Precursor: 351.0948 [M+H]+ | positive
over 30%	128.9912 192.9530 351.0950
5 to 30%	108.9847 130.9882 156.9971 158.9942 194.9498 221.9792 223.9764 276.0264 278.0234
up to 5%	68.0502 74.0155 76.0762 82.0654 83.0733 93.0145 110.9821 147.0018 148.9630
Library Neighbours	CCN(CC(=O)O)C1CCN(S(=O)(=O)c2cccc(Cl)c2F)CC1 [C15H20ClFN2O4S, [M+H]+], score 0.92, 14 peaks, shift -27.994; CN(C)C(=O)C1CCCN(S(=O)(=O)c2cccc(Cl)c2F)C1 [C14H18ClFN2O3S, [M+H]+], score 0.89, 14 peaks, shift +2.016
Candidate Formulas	C14H20ClFN2O3S (+2.3 ppm), C10H13F3N8OS (-2.8 ppm), C12H14N8O3S (-9.8 ppm); 118 CHNOPSFCl formulas within 10 ppm
Formula	C14H20ClFN2O3S
Precursor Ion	C14H21ClFN2O3S+
Fragments	276.0264 C11H12ClFNO2S+, 221.9792 C7H6ClFNO2S+, 192.9530 C6H3ClFO2S+, 83.0733 C5H9N+, 82.0654 C5H8N+
Groups	alcohol; tertiary amine; sulfonamide; benzene ring; piperidine; aryl fluoride; aryl chloride
Smiles	C1CC(N(C)CCO)CCN1S(=O)(=O)c1ccc(F)c(Cl)c1
Instrument	Bruker timsTOF Pro 2
Collision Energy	20/40/60 eV combined
Ccs	178.6
